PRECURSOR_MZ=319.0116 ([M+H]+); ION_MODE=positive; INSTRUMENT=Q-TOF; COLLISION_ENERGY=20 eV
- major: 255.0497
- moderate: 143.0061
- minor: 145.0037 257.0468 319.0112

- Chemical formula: C12H9ClF2N2O2S
- Propose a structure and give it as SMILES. O=S(=O)(Cc1ccc(F)c(Cl)c1)Nc1ccncc1F
